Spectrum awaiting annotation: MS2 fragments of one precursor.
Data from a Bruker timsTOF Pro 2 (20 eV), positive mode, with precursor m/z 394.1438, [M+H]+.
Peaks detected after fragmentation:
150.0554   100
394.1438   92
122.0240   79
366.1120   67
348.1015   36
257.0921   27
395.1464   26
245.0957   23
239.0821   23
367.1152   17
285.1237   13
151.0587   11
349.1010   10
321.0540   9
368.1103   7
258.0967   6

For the [M+H]+ case the neutral comes to 394.1438 - 1.0073 = 393.1365 Da.
128 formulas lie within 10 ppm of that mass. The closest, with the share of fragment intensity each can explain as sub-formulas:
C18H23N3O5S +1.7 ppm, 83%
C16H25F2N3O2S2 +2.3 ppm, 82%
C20H20N5O2P +2.7 ppm, 74%
C17H25ClFNO6 +2.7 ppm, 69%
Equal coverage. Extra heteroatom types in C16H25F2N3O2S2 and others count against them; C18H23N3O5S stands (+1.7 ppm, RDBE 9).
MS2 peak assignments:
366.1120 C16H20N3O5S+, loss of ethylene (C2H4)
348.1015 C16H18N3O4S+, loss of ethanol (C2H6O)
321.0540 C14H13N2O5S+, loss of C4H11N
285.1237 C16H17N2O3+, loss of C2H7NO2S
257.0921 C14H13N2O3+, loss of C4H11NO2S
245.0957 C10H17N2O3S+, loss of C8H7NO2
239.0821 C14H11N2O2+, loss of C4H13NO3S
150.0554 C8H8NO2+, loss of C10H16N2O3S
122.0240 C6H4NO2+, loss of C12H20N2O3S
For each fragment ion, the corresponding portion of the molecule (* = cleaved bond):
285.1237 *c1cc(NC(=O)c2cccnc2OCC)ccc1OCC
245.0957 *Nc1ccc(OCC)c(S(=O)(=O)N(C)C)c1
150.0554 *C(=O)c1cccnc1OCC
122.0240 *Oc1ncccc1C(*)=O
Output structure CCOc1ccc(NC(=O)c2cccnc2OCC)cc1S(=O)(=O)N(C)C, formula C18H23N3O5S.
